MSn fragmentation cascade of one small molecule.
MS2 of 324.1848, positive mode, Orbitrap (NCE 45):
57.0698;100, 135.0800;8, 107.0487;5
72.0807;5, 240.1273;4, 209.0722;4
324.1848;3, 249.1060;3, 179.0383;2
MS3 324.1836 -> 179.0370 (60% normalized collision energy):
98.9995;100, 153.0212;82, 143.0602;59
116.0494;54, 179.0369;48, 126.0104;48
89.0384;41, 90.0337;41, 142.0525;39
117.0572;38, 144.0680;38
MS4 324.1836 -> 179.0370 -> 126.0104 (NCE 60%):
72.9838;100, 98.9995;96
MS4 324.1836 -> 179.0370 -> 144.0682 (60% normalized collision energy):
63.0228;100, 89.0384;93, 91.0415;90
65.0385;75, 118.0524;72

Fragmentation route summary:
C17H27ClN3O+ -(C8H19NO)-> C9H8ClN2+ -(C3H3N)-> C6H5ClN+
C17H27ClN3O+ -(C8H19NO)-> C9H8ClN2+ -(Cl)-> C9H8N2+
Question: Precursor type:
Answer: [M+H]+
Question: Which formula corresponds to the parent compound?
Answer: C17H26ClN3O
Question: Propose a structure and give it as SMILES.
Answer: CCN1CCN(c2c(Cl)cccc2NC(=O)C(C)(C)C)CC1
